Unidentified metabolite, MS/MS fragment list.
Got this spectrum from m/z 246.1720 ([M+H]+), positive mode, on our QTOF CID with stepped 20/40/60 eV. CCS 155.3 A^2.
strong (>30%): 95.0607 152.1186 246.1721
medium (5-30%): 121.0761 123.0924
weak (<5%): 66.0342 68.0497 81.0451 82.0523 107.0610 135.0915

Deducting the [M+H]+ adduct from the precursor gives 246.1720 - 1.0073 = 245.1647 Da.
Filtering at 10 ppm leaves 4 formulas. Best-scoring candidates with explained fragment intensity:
C10H20FN5O -1.9 ppm, 94%
C13H19N5 +2.8 ppm, 100%
C12H24ClN3 -4.7 ppm, 3%
C12H23NO4 +8.2 ppm, 41%
Of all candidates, C13H19N5 explains the product ions best (+2.8 ppm, RDBE 7).
My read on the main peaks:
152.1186 C8H14N3+, loss of C5H6N2
123.0924 C7H11N2+, loss of C6H9N3
121.0761 C7H9N2+, loss of C6H11N3
95.0607 C5H7N2+, loss of C8H13N3
68.0497 C4H6N+, loss of C9H14N4
Substructure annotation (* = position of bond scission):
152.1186 *NCC1CCc2nccn2C1
123.0924 *C1CCc2nccn2C1
121.0761 *C1CCc2nccn2C1
95.0607 *Cc1c[nH]nc1C
Formula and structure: C13H19N5; Cc1n[nH]cc1CNCC1CCc2nccn2C1
